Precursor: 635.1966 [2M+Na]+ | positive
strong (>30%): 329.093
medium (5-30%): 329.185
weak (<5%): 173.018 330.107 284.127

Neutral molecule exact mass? 306.1038. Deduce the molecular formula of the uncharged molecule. C15H18N2O3S. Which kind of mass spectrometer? Bruker timsTOF Pro 2. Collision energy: 20/40/60 eV combined. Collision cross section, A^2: 229.7.
